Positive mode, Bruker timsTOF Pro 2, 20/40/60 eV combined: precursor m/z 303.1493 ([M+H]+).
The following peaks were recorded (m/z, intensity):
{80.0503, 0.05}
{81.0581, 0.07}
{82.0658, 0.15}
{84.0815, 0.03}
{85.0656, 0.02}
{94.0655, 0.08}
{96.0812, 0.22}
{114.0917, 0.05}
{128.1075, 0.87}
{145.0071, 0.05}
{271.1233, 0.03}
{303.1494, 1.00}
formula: C12H22N4O3S
smiles: COC1CC(CN(C)S(=O)(=O)c2cnn(C)c2)N(C)C1
